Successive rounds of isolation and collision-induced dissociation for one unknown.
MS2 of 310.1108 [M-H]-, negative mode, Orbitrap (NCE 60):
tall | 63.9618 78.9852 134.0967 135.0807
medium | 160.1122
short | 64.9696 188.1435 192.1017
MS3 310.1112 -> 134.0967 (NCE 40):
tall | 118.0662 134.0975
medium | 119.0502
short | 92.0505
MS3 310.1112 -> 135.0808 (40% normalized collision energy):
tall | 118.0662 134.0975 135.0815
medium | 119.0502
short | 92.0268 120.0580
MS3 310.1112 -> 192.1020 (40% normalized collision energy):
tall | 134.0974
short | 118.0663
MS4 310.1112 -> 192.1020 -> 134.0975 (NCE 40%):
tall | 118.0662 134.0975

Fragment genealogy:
C15H20NO4S- -(C6H8O4S)-> C9H12N-
C15H20NO4S- -(C6H9NO3S)-> C9H11O-
C15H20NO4S- -(C4H6O2S)-> C11H14NO2- -(C2H2O2)-> C9H12N-
Formula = C15H21NO4S
Smiles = CC(C)c1ccc(OCC(=O)NC2CCS(=O)(=O)C2)cc1
